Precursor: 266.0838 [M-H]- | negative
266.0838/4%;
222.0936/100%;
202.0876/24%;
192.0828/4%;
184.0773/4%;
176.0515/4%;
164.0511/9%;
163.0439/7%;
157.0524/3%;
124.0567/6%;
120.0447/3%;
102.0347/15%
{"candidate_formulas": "C13H14FNO4 (+1.5 ppm), C10H19Cl2N3O (+2.1 ppm), C9H19ClN3O2P (+2.8 ppm), C9H13N7OS (+3.2 ppm), C13H17NO3S (-6.9 ppm); 20 CHNOPSFCl formulas within 10 ppm", "formula": "C13H14FNO4", "neutral_losses": "CO2 (carbon dioxide) to 222.0936", "groups": "carboxylic acid; amide; benzene ring; aryl fluoride", "smiles": "C1CCC(C(=O)Nc2ccc(CC(=O)O)c(F)c2)O1", "instrument": "Bruker timsTOF Pro 2", "collision_energy": "stepped 20/40/60 eV", "ccs": "226.6"}
